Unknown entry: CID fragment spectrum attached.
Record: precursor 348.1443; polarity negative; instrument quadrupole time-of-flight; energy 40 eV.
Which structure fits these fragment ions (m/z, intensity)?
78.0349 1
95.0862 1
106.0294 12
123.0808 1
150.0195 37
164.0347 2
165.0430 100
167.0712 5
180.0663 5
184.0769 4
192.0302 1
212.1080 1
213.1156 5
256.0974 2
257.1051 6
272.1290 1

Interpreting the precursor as [M-H]- gives M = 348.1443 + 1.0073, i.e. 349.1516 Da.
Elemental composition C18H23NO6 (-2.8 ppm, RDBE 8), picked from 55 formulas within 10 ppm.
Assign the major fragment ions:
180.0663 C9H10NO3-, loss of C9H12O3
167.0712 C9H11O3-, loss of C9H11NO3
165.0430 C8H7NO3-, loss of C10H15O3
Hence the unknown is c1(NC(=O)CC2(C(=O)O)CCCCC2)ccc(OC)cc1C(=O)OC, corresponding to C18H23NO6.
